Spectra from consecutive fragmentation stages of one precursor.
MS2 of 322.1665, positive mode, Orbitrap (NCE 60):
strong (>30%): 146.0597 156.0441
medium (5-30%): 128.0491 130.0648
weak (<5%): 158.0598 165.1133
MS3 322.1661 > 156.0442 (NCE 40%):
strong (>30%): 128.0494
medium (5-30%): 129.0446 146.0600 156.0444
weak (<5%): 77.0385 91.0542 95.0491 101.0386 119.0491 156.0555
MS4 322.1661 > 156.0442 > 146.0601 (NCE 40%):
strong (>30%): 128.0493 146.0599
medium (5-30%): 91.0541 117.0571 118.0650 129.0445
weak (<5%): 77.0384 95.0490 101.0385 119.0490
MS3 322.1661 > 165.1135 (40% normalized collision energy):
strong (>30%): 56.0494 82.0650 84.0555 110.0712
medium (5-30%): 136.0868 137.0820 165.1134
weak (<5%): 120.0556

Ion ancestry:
C18H20N5O+ -(C8H14N4)-> C10H6NO+
C18H20N5O+ -(C10H7NO)-> C8H13N4+
Question: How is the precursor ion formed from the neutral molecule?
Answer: [M+H]+
Question: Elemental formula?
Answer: C18H19N5O
Question: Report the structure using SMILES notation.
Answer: Cc1nc(C2CCN(C(=O)c3ccc4ncccc4c3)CC2)n[nH]1
Question: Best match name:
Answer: 6-[4-(5-METHYL-4H-1,2,4-TRIAZOL-3-YL)PIPERIDINE-1-CARBONYL]QUINOLINE
